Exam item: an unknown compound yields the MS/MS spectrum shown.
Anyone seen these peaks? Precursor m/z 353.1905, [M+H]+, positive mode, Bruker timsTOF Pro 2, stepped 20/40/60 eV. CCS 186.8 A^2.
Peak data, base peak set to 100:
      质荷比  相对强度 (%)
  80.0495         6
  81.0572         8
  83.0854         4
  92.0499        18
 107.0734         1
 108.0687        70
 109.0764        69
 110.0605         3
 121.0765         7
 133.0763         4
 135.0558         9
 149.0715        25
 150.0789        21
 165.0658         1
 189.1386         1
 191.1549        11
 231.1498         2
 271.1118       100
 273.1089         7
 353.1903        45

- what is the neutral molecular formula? C18H28N2O3S
- In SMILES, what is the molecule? Cc1ccn(C(=O)CS(=O)(=O)CC(C)C)c(=NC2CCCCC2)c1
- Proper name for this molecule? 1-[2-(cyclohexylimino)-4-methyl-1,2-dihydropyridin-1-yl]-2-(2-methylpropanesulfonyl)ethan-1-one
